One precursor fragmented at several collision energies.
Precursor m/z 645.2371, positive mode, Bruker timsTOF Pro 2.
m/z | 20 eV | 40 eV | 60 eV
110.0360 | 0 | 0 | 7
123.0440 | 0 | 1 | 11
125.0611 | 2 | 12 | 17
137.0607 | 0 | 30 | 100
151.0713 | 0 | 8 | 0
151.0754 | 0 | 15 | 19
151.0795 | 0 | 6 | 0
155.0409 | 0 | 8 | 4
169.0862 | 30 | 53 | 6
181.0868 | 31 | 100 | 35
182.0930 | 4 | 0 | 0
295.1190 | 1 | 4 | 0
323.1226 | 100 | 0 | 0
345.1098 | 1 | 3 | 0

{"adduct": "[2M+H]+", "fragments": "169.0862 C9H13O3+; 151.0754 C9H11O2+; 123.0440 C7H7O2+", "formula": "C13H17F3N2O4", "smiles": "COc1cc(CNC(=O)NCC(F)(F)F)ccc1OCCO"}
